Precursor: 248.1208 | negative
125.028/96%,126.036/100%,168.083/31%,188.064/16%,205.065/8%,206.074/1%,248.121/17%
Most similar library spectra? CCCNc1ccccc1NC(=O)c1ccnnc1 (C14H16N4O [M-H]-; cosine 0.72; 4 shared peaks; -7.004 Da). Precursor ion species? [M-H]-. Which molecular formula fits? C13H16FN3O. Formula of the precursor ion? C13H15FN3O-. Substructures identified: aniline nitrogen; benzene ring; imidazole; aryl fluoride. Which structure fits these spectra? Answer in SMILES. CCCOc1cc(F)ccc1NCc1ncc[nH]1. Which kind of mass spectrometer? Bruker timsTOF Pro 2. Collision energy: 20 eV. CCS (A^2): 157.3.
